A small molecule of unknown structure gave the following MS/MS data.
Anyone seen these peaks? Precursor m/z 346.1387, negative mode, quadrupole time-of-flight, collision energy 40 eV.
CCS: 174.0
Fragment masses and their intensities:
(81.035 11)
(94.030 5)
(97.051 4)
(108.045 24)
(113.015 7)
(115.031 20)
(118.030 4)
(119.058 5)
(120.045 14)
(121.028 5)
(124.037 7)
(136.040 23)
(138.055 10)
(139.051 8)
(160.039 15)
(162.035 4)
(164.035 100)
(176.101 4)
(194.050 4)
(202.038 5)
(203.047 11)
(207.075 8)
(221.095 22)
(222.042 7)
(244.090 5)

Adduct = [M-H]-
Neutral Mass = 347.1457
Precursor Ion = C15H19F3N3O3-
Fragments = 207.075 C8H10F3N2O-, 164.035 C8H6NO3-, 139.051 C6H7N2O2-, 138.055 C7H8NO2-, 136.040 C7H6NO2-, 120.045 C7H6NO-, 108.045 C6H6NO-, 81.035 C5H5O-
Formula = C15H20F3N3O3
Rdbe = 6
Groups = amide; tertiary amine; piperazine; furan; trifluoromethyl
Smiles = Cc1occc1C(=O)NCC(=O)N1CCN(CC(F)(F)F)C(C)C1
